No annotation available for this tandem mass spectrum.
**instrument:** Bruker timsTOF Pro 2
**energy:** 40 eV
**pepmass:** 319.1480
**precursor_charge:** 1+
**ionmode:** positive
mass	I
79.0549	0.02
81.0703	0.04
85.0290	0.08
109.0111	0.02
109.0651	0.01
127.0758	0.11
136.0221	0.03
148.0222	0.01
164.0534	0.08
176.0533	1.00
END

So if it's [M+H]+, the molecule itself is 319.1480 - 1.0073 = 318.1407 Da.
Got 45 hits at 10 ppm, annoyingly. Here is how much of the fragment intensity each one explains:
C8H24FN6O2PS +1.3 ppm, 94%
C11H21F3N2O5 +1.5 ppm, 72%
C17H22N2O2S +1.6 ppm, 100%
C14H23FN2O3S -1.9 ppm, 28%
C10H19FN8OS +6.5 ppm, 86%
Fragment-based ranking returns C17H22N2O2S; error = +1.6 ppm, RDBE = 8.
Explained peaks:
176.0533 C10H10NS+, loss of C7H13NO2
164.0534 C9H10NS+, loss of C8H13NO2
136.0221 C7H6NS+, loss of C10H17NO2
127.0758 C7H11O2+, loss of C10H12N2S
85.0290 C4H5O2+, loss of C13H18N2S
81.0703 C6H9+, loss of C11H14N2O2S
Bond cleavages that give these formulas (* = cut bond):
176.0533 *CC(C)c1nc2ccccc2s1
164.0534 *C(C)c1nc2ccccc2s1
136.0221 *c1nc2ccccc2s1
127.0758 *C(=O)CCC1CCCO1
Our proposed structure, CC(CNC(=O)CCC1CCCO1)c1nc2ccccc2s1, matches the formula C17H22N2O2S.
